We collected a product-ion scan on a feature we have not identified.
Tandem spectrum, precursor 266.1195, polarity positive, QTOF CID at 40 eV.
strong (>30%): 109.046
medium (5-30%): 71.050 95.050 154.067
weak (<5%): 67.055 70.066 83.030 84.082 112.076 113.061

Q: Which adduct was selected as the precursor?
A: [M+H]+
Q: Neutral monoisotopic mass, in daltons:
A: 265.1114
Q: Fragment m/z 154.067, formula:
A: C8H9FNO+
Q: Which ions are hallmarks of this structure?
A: 109.046 = fluorobenzyl
Q: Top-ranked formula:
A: C14H16FNO3
Q: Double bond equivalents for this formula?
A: 7
Q: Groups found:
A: carboxylic acid, amide, benzene ring, aryl fluoride
Q: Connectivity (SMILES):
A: O=C(O)CC(NC(=O)Cc1cccc(F)c1)C1CC1
